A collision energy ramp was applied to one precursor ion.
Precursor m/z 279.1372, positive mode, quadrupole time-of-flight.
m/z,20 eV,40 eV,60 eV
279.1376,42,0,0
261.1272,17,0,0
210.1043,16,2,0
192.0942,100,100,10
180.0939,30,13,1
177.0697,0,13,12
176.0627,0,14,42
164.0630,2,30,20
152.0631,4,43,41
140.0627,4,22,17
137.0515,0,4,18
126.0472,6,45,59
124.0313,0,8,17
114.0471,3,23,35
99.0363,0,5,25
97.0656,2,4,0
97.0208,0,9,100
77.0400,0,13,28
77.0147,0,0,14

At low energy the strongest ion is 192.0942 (C10H11FN3+), but at high energy 97.0208 (C4H2FN2+) outgrows it.
Adduct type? [M+H]+. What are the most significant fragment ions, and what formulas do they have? 261.1272 C12H14FN6+; 210.1043 C10H13FN3O+; 192.0942 C10H11FN3+; 180.0939 C9H11FN3+; 176.0627 C9H7FN3+; 164.0630 C8H7FN3+; 152.0631 C7H7FN3+; 140.0627 C6H7FN3+. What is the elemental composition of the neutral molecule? C12H15FN6O. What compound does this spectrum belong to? 1-(5-fluoropyrimidin-2-yl)-3-[(1H-1,2,3-triazol-1-yl)methyl]piperidin-3-ol. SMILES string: c1cn(CC2(O)CCCN(c3ncc(F)cn3)C2)nn1.
